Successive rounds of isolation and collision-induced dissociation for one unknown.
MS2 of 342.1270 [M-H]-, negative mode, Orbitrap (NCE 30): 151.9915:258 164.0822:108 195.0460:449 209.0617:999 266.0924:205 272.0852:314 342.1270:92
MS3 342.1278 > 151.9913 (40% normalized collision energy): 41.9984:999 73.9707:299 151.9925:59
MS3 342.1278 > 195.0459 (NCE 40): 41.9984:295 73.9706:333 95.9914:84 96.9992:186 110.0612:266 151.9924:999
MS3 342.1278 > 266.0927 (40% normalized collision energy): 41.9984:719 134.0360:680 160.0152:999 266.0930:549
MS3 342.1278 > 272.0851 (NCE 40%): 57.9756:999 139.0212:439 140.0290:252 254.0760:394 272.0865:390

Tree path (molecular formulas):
C18H20N3O2S- -(C13H18O)-> C5H2N3OS-
C18H20N3O2S- -(C4H6O)-> C14H14N3OS-
Q: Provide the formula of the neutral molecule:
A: C18H21N3O2S
Q: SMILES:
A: c1c(C)ccc(C(=O)CSc2ccc(NC(=O)C(C)C)nn2)c1C
